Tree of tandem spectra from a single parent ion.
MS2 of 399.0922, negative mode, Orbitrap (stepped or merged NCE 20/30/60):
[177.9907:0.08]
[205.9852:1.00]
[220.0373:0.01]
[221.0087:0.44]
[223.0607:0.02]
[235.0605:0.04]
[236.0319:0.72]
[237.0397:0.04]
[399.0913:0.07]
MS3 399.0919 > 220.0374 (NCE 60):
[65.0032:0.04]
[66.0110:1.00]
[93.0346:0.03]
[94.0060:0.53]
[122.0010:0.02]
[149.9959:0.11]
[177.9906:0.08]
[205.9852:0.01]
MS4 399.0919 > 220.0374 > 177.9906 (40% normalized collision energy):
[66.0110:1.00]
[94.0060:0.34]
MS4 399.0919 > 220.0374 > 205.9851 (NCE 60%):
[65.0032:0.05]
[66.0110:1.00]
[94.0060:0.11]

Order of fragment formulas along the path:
C17H19O11- -(C6H11O6)-> C11H8O5- -(C3H6)-> C8H2O5-
Adduct	[M-H]-
Formula	C17H20O11
Class	Coumarin glycosides
Smiles	COc1c(OC2OC(CO)C(O)C(O)C2O)c(OC)c2oc(=O)ccc2c1O
Name	5-Hydroxyisofraxidin 7-beta-D-Glucoside
